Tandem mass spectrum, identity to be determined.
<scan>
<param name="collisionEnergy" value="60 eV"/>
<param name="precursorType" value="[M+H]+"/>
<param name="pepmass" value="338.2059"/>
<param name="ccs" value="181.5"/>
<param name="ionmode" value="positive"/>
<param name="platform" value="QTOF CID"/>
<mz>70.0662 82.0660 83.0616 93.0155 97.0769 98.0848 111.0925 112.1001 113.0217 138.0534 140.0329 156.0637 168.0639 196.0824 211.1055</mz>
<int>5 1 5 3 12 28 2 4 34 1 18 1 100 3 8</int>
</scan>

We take [M+H]+, so the intact neutral weighs 338.2059 - 1.0073 = 337.1986 Da.
Mass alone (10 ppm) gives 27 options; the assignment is C15H26F3N3O2, error +2.7 ppm, RDBE 3.
Given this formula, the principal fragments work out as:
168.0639 C6H9F3NO+, loss of C9H18N2O
140.0329 C4H5F3NO+, loss of C11H22N2O
113.0217 C3H4F3O+, loss of C12H23N3O
98.0848 C5H10N2+, loss of C10H17F3NO2
97.0769 C5H9N2+, loss of C10H18F3NO2
Compound: 1-(2-methylpiperidin-1-yl)-2-[4-(3,3,3-trifluoro-2-hydroxypropyl)piperazin-1-yl]ethan-1-one. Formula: C15H26F3N3O2. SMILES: C1CN(CC(=O)N2CCCCC2C)CCN1CC(O)C(F)(F)F.
The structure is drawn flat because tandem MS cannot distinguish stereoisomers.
